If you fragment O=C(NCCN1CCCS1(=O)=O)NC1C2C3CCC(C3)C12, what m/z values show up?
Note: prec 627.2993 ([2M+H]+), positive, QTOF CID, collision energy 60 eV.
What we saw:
79.0546; 116 C6H7+
99.0557; 56 C4H7N2O+
107.0861; 260 C8H11+
124.1129; 1000 C8H14N+
127.0872; 147 C6H11N2O+
148.0432; 72 C5H10NO2S+
165.0700; 154
191.0492; 112
Ion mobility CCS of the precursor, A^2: 242.9
